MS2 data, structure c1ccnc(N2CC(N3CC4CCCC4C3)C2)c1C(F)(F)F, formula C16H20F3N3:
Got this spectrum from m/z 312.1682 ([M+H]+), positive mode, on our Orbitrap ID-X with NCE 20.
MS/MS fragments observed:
124.1120|29 C8H14N+; 150.1277|16 C10H16N+; 201.0636|6 C9H8F3N2+; 203.0793|2 C9H10F3N2+; 312.1684|100 C16H21F3N3+
